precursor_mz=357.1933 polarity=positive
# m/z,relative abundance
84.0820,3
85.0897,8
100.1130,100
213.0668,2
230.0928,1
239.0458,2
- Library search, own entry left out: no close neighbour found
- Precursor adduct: [M+H]+
- Formula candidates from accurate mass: C19H24N4O3 (+3.3 ppm), C15H29FO8 (+3.9 ppm), C16H28ClF3N2O (+5.0 ppm), C14H22F2N8O (-6.9 ppm), C12H29N4O6P (+10.0 ppm); 49 CHNOPSFCl formulas within 10 ppm
- Composition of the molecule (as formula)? C19H24N4O3
- Label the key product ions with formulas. 100.1130 C6H14N+, 85.0897 C5H11N+
- Precursor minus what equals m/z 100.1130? C13H11N3O3
- Substructures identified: amide, tertiary amine, benzene ring, pyridine
- SMILES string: CC(C)C(C(=O)Nc1ccc(Oc2cccc(C(N)=O)c2)nc1)N(C)C
- Instrument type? Bruker timsTOF Pro 2
- Energy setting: 40 eV
- CCS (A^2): 177.7
